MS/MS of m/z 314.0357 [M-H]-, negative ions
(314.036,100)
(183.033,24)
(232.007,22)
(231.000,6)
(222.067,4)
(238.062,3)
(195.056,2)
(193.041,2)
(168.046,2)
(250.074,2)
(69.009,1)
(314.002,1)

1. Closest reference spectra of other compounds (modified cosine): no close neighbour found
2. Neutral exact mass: 315.0426
3. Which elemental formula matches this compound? C13H9N5O3S
4. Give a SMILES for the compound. O=C1Nc2ccc(S(=O)(=O)Nc3ncn[nH]3)c3cccc1c23
5. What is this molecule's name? 2-oxo-N-(1H-1,2,4-triazol-5-yl)-1,2-dihydrobenzo[cd]indole-6-sulfonamide
6. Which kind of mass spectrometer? Orbitrap ID-X
7. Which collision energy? NCE 20%
